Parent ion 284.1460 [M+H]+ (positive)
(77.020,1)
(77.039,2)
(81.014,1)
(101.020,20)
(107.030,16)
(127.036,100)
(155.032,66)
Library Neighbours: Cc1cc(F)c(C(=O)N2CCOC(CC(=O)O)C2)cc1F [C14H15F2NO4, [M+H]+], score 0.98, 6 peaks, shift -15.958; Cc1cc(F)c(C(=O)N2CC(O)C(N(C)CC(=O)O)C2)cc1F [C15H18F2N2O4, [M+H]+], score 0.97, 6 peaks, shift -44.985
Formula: C15H19F2NO2
Diagnostic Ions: 77.039 = phenyl
Rdbe: 6
Groups: amide, alcohol, benzene ring, pyrrolidine, aryl fluoride
Smiles: Cc1cc(F)c(C(=O)N2CCCC2CC(C)O)cc1F
Instrument: Bruker timsTOF Pro 2
Collision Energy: 60 eV
Ccs: 161.3
